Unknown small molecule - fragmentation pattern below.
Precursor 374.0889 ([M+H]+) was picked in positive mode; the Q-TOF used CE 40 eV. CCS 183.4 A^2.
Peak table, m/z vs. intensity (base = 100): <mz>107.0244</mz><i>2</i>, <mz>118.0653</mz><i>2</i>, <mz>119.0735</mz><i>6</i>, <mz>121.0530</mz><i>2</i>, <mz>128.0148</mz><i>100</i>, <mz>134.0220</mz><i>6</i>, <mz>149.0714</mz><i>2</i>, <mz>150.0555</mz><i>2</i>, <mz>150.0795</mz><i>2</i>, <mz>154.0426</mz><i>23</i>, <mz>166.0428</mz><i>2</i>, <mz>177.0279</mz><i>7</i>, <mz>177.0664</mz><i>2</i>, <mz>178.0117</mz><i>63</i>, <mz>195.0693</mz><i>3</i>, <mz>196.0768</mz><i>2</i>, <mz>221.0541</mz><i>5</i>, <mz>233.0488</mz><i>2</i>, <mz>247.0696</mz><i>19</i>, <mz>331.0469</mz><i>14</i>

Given [M+H]+, one obtains M = 374.0889 - 1.0073 = 373.0816 Da.
Of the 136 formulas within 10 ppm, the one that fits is C16H15ClF3N3O2 (+3.0 ppm, RDBE 9).
Peak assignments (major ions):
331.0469 C14H11ClF3N2O2+, loss of C2H5N
178.0117 C6H3F3NO2+, loss of C10H13ClN2
134.0220 C5H3F3N+, loss of C11H13ClN2O2
119.0735 C8H9N+, loss of C8H7ClF3N2O2
Product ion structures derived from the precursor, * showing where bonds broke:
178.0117 *C(=O)c1c(C)noc1C(F)(F)F
The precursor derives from 1-(3-chlorophenyl)-4-[3-methyl-5-(trifluoromethyl)-1,2-oxazole-4-carbonyl]piperazine (C16H15ClF3N3O2), SMILES C(=O)(c1c(C)noc1C(F)(F)F)N1CCN(c2cccc(Cl)c2)CC1.
